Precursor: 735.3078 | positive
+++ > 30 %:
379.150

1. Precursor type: [2M+Na]+
2. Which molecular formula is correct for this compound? C17H20N6O3
3. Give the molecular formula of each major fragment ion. 379.150 C17H20N6NaO3+
4. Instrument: Bruker timsTOF Pro 2
5. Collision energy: 40 eV
6. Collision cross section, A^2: 272.0
